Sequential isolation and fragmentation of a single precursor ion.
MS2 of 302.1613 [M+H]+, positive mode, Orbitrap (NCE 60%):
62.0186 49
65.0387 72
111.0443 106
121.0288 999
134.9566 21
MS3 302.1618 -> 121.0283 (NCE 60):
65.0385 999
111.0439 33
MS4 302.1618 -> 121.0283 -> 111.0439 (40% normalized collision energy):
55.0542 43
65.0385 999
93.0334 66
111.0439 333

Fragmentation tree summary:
C15H20N5O2+ -(C8H15N5)-> C7H5O2+
FORMULA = C15H19N5O2
SMILES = CC(C)Oc1ccc(C(=O)N2CCC(c3nn[nH]n3)C2)cc1
